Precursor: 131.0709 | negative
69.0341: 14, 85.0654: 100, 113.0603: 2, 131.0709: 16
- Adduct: [M-H]-
- Formulas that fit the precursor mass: C6H12O3 (-3.5 ppm)
- Predicted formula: C6H12O3
- For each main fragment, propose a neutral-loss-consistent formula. 85.0654 C5H9O-, 69.0341 C4H5O-
- So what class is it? Fatty Acyls / Fatty acids and conjugates
- Give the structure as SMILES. CC(C)CC(O)C(=O)O
- Name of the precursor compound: (R)-2-Hydroxy-4-methylpentanoic acid
- Occurs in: Homo sapiens, Annona muricata
- Instrument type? Orbitrap ID-X
- CE: NCE 30
